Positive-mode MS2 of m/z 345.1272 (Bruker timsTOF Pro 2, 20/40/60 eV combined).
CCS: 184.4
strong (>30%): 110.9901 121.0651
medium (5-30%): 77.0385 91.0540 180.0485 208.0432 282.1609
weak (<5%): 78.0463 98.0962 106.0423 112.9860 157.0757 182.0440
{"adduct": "[M+H]+", "candidate_formulas": "C18H20N2O3S (+1.3 ppm), C14H24F3O2PS (+3.6 ppm), C17H25ClO3S (-4.0 ppm); 81 CHNOPSFCl formulas within 10 ppm", "formula": "C18H20N2O3S", "fragments": "180.0485 C9H10NOS+, 121.0651 C8H9O+, 110.9901 C5H3OS+", "diagnostic_ions": "121.0651 = methoxybenzyl; 91.0540 = benzyl/tropylium; 77.0385 = phenyl", "smiles": "COc1ccc(CNC(=O)C2CCCN2C(=O)c2cccs2)cc1", "name": "N-[(4-methoxyphenyl)methyl]-1-(thiophene-2-carbonyl)pyrrolidine-2-carboxamide"}
